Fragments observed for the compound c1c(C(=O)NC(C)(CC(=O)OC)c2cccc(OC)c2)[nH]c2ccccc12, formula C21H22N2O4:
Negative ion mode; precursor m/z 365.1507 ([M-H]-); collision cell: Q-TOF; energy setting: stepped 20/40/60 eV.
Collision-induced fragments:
Peak m/z & rel. int. & ion \\
116.0506 & 24 & C8H6N- \\
141.0455 & 3 & C9H5N2- \\
158.0609 & 3 & C10H8NO- \\
159.0560 & 100 & C9H7N2O- \\
291.1141 & 22 & C18H15N2O2- \\
